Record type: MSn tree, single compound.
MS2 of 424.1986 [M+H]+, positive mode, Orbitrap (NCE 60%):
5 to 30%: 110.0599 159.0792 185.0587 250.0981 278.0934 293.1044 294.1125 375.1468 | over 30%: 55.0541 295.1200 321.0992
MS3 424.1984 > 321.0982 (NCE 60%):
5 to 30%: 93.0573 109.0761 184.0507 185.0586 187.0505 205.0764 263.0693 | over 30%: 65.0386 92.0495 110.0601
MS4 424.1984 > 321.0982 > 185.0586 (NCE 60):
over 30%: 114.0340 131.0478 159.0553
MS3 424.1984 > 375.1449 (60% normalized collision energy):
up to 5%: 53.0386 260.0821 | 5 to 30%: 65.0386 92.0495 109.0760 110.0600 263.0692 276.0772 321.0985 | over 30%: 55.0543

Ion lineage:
C22H26N5O4+ -(C5H13NO)-> C17H13N4O3+
C22H26N5O4+ -(CH7NO)-> C21H19N4O3+
Formula	C22H25N5O4
Smiles	CNC(=O)Nc1cc(Oc2cncc(C)c2)c(-c2ccc(OCC(C)(C)O)nc2)cn1
